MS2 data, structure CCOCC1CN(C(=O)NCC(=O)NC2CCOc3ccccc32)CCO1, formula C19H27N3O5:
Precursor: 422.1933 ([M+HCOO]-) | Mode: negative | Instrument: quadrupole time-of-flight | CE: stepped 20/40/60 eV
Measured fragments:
376.1878 100 C19H26N3O5-
231.0778 79 C12H11N2O3-
120.0455 11 C7H6NO-
99.0207 7 C3H3N2O2-
203.0461 7 C10H7N2O3-
93.0344 3 C6H5O-
CCS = 195.7
